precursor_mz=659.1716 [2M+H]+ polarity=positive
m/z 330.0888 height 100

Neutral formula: C14H14F3N3OS
Instrument: Bruker timsTOF Pro 2
Collision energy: 20 eV
CCS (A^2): 239.4
